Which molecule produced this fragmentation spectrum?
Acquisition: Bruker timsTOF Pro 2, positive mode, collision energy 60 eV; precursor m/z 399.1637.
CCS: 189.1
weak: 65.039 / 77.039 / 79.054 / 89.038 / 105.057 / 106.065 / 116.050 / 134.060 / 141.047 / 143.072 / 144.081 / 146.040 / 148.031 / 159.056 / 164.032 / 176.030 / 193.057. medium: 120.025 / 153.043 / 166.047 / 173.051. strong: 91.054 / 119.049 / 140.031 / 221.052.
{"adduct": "[M+H]+", "formula": "C21H20F2N4O2", "groups": "amide, benzene ring, pyrazole, aryl fluoride", "smiles": "CCNC(=O)c1cccc(CNC(=O)c2nn(-c3c(F)cccc3F)cc2C)c1", "name": "1-(2,6-difluorophenyl)-N-{[3-(ethylcarbamoyl)phenyl]methyl}-4-methyl-1H-pyrazole-3-carboxamide"}
